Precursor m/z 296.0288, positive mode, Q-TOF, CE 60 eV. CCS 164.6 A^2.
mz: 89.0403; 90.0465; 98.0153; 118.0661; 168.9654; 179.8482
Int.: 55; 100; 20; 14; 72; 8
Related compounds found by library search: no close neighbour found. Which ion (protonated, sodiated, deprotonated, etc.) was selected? [M+H-NH3]+. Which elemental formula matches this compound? C13H17BrN2O2. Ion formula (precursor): C13H15BrNO2+. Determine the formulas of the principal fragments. 168.9654 C7H6Br+; 90.0465 C7H6+; 89.0403 C7H5+. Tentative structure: Cc1c(Br)cccc1C(=O)NCC(C)(C)C(N)=O.
